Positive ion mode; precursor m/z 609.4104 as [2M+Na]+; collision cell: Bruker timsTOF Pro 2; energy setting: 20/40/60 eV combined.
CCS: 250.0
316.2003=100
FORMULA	C16H27N3O2
